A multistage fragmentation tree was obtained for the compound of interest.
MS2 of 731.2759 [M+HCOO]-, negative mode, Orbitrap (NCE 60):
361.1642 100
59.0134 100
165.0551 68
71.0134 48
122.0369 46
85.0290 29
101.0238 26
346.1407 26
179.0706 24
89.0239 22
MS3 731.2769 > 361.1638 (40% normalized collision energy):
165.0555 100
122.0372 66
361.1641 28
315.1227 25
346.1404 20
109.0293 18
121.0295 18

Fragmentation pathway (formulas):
C33H47O18- -(C13H22O12)-> C20H25O6-
Molecular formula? C32H46O16. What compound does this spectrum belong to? Secoisolariciresinol diglucoside. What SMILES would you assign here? COc1cc(CC(COC2OC(CO)C(O)C(O)C2O)C(COC2OC(CO)C(O)C(O)C2O)Cc2ccc(O)c(OC)c2)ccc1O. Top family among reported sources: Linaceae.
